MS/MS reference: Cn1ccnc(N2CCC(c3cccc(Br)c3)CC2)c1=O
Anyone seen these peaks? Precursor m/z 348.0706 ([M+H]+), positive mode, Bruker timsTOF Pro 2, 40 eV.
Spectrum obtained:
mz 83.061 intensity 0.05 <C4H7N2+> | mz 111.056 intensity 0.21 <C5H7N2O+> | mz 116.062 intensity 0.11 <C9H8+> | mz 126.067 intensity 0.08 <C5H8N3O+> | mz 129.070 intensity 0.19 <C10H9+> | mz 138.067 intensity 1.00 <C6H8N3O+> | mz 143.085 intensity 0.03 <C11H11+> | mz 144.094 intensity 0.10 <C11H12+> | mz 164.082 intensity 0.11 <C8H10N3O+> | mz 168.966 intensity 0.05 <C7H6Br+> | mz 348.070 intensity 0.16 <C16H19BrN3O+>
